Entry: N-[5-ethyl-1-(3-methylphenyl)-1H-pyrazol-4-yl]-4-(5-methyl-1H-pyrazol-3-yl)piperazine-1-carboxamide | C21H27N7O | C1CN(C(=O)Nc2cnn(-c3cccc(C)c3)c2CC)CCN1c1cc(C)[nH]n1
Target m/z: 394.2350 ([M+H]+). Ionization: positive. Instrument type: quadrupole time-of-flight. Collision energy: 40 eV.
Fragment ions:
124.0874 = 52
151.0985 = 8
165.1143 = 9
167.1295 = 100
185.1080 = 9
193.1093 = 37
213.0902 = 11
228.1136 = 81
Collision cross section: 203.9
